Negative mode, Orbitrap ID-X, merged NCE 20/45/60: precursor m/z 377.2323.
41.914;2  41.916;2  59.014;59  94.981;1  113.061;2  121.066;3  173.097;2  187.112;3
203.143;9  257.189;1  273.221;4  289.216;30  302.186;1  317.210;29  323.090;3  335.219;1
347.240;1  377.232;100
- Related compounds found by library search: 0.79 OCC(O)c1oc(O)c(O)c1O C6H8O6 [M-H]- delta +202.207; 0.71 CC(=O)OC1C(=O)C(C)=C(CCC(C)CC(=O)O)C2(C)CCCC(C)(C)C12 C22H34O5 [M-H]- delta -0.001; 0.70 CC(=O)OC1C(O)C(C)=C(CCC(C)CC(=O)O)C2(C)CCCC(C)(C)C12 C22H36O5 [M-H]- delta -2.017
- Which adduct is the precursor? [M-H]-
- Assigned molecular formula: C22H34O5
- What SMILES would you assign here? CC(=O)OCC1=CC(=O)CC2C1(C)CCC(C)C2(C)CCC(C)CC(=O)O
